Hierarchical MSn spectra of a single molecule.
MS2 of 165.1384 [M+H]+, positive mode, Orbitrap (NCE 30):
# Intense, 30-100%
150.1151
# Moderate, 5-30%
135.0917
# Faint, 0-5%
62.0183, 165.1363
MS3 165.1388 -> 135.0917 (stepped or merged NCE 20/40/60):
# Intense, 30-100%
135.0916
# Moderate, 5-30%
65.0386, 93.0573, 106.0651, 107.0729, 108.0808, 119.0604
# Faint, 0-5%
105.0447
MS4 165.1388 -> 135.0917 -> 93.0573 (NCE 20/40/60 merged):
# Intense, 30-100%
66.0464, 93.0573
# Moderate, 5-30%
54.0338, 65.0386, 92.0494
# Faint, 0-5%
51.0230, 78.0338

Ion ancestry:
C10H17N2+ -(C2H6)-> C8H11N2+ -(C2H4N)-> C6H7N+
Formula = C10H16N2
Smiles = CN(C)c1ccc(N(C)C)cc1
